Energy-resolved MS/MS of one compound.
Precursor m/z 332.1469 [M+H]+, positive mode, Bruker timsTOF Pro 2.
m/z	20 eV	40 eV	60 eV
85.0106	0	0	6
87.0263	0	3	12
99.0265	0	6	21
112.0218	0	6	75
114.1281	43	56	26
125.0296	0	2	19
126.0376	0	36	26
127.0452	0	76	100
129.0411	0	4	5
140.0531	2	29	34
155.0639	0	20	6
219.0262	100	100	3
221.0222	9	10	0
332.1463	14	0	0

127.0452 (C6H9NS+) becomes the base peak at high energy, while 219.0262 (C7H11N2O2S2+) holds that role at low energy.
- For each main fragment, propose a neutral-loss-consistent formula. 219.0262 C7H11N2O2S2+; 155.0639 C7H11N2S+; 140.0531 C7H10NS+; 127.0452 C6H9NS+; 126.0376 C6H8NS+; 125.0296 C6H7NS+; 114.1281 C7H16N+; 112.0218 C5H6NS+
- What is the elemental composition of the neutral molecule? C14H25N3O2S2
- SMILES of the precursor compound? CCc1cnc(CCNS(=O)(=O)N2CC(C)CC(C)C2)s1
